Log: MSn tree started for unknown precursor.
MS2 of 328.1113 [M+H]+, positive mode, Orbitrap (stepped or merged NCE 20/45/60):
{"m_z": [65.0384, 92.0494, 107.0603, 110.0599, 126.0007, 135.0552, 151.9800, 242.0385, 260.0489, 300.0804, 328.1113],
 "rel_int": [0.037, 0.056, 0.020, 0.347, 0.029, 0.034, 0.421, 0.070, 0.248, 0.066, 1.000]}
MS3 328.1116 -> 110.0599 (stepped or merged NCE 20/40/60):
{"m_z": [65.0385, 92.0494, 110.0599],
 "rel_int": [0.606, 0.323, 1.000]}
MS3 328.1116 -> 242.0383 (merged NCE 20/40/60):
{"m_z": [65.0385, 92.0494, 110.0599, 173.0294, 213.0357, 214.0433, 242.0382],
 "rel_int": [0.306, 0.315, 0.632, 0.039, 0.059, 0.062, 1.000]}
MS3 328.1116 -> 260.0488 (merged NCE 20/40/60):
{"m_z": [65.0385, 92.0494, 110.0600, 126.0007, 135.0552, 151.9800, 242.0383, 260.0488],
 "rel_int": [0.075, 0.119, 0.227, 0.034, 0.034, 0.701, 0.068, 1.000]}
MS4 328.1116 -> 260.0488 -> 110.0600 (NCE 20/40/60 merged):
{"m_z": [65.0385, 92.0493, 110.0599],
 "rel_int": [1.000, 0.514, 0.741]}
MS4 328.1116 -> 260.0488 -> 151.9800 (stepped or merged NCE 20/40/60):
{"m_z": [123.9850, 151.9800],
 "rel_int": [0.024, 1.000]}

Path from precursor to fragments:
C17H18N3O2S+ -(C5H10O)-> C12H8N3OS+
C17H18N3O2S+ -(C5H8)-> C12H10N3O2S+ -(C6H8N2)-> C6H2NO2S+
1. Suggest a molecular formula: C17H17N3O2S
2. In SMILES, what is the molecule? c1ccc(Cn2c(=O)c3sccc3n(CC3CCC3)c2=O)nc1
